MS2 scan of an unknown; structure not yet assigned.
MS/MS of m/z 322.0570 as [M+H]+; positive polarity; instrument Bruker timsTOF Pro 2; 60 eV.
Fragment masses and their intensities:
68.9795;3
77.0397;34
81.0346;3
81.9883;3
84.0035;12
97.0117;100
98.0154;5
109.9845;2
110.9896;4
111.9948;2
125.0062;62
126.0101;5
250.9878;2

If [M+H]+ is correct, the neutral compound is 322.0570 - 1.0073 = 321.0497 Da.
Taking C15H15NO3S2 from the 73 candidates at 10 ppm (+1.2 ppm error, RDBE 9).
Main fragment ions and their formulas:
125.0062 C6H5OS+, loss of C9H11NO2S
110.9896 C5H3OS+, loss of C10H13NO2S
97.0117 C5H5S+, loss of C10H11NO3S
84.0035 C4H4S+, loss of C11H12NO3S
81.9883 C4H2S+, loss of C11H14NO3S
77.0397 C6H5+, loss of C9H11NO3S2; phenyl
Correct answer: O=C(c1ccc(S(=O)(=O)c2ccccc2)s1)N1CCCC1 with formula C15H15NO3S2
